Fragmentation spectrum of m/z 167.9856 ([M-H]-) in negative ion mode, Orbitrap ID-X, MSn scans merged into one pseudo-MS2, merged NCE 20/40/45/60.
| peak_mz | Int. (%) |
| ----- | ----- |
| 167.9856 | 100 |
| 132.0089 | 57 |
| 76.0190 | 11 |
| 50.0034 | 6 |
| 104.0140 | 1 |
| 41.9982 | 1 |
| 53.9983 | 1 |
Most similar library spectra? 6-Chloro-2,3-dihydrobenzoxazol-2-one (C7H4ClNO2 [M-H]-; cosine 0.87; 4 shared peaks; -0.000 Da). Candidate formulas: C6H4NO3P (0.0 ppm), C7H4ClNO2 (-1.1 ppm). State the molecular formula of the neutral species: C7H4ClNO2. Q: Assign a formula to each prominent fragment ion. 132.0089 C7H2NO2-. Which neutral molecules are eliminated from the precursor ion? ClH (hydrogen chloride) to 132.0089. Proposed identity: chlorzoxazone. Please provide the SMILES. O=c1[nH]c2cc(Cl)ccc2o1.
